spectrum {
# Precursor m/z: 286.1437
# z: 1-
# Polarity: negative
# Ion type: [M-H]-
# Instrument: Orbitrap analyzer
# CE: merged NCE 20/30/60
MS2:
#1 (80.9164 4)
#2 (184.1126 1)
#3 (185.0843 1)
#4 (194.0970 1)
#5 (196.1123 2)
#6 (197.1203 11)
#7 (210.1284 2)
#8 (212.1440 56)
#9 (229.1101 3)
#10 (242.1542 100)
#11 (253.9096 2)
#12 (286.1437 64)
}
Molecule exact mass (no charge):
287.1521
Neutral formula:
C17H21NO3
Fragment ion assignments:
242.1542 C16H20NO-; 212.1440 C15H18N-; 197.1203 C14H15N-
Neutral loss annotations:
CO2 (carbon dioxide) to 242.1542
Compound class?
Indolyl carboxylic acids and derivatives
Substructure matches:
carboxylic acid, benzene ring, indole
Enter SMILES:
c1ccc(CC)c2[nH]c3c(c12)CCOC3(CC)CC(=O)O
Identified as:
etodolac
